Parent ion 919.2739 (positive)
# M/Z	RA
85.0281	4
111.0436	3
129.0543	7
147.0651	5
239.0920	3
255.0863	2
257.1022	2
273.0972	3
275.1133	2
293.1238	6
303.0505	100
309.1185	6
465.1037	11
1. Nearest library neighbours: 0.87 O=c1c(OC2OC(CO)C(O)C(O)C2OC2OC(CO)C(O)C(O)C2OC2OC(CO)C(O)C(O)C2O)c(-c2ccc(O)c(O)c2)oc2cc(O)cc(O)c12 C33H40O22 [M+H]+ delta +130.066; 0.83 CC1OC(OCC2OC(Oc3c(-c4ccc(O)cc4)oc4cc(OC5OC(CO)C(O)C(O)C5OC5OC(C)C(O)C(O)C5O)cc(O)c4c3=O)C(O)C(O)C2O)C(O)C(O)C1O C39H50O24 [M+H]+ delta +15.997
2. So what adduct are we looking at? [M+H]+
3. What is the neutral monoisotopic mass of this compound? 918.2641
4. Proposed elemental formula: C39H50O25
5. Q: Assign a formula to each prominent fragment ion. 309.1185 C12H21O9+, 303.0505 C15H11O7+, 293.1238 C12H21O8+, 273.0972 C12H17O7+, 147.0651 C6H11O4+, 129.0543 C6H9O3+, 111.0436 C6H7O2+, 85.0281 C4H5O2+
6. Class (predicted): Flavonoid glycosides
7. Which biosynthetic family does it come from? Shikimates and Phenylpropanoids > Flavonoids > Flavonols
8. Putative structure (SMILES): CC1OC(OCC2OC(Oc3c(-c4ccc(O)c(O)c4)oc4cc(O)cc(O)c4c3=O)C(OC3OC(C)C(O)C(OC4OC(CO)C(O)C(O)C4O)C3O)C(O)C2O)C(O)C(O)C1O
9. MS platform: Orbitrap ID-X
10. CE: NCE 15
